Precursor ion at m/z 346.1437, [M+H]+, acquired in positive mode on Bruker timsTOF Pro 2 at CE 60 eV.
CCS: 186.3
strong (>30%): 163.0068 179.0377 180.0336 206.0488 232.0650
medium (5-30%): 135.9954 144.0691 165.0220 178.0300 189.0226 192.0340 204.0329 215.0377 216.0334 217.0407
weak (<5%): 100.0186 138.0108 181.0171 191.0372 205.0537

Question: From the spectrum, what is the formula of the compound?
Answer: C17H20ClN5O
Question: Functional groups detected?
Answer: amide, tertiary amine, aniline nitrogen, pyridine, piperazine, aryl chloride
Question: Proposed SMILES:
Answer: O=C(CN1CCN(c2ccc3cc(Cl)cnc3n2)CC1)NC1CC1
